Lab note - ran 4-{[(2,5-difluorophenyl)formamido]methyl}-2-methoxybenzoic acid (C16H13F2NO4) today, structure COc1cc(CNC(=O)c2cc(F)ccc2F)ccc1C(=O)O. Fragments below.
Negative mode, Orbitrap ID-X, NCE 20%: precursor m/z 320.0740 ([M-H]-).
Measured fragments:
113.0211: 100 C6H3F2-, 118.0302: 5 C7H4NO-, 132.0458: 5 C8H6NO-, 134.0614: 7 C8H8NO-, 160.0407: 4 C9H6NO2-
162.0563: 11 C9H8NO2-, 206.0461: 4 C10H8NO4-, 276.0842: 7 C15H12F2NO2-
